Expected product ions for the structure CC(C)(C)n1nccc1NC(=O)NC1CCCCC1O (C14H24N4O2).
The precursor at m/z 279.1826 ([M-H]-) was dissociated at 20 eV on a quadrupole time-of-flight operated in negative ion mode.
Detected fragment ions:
**BIG PEAKS [>30%]** 138.1038,140.0720
**MID-SIZE PEAKS [5-30%]** 82.0418,279.1837
CCS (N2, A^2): 174.4
